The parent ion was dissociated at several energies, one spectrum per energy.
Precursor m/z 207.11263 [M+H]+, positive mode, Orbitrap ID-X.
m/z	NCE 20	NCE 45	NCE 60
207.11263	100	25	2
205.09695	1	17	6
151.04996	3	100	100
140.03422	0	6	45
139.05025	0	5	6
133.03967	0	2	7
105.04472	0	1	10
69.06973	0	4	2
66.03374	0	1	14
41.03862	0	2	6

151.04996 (C7H7N2O2+) becomes the base peak at high energy, while 207.11263 (C11H15N2O2+) holds that role at low energy.
FRAGMENTS: 151.04996 C7H7N2O2+, 66.03374 C4H4N+
FORMULA: C11H14N2O2
SMILES: CC1CCN(c2cc(C(=O)O)ccn2)C1
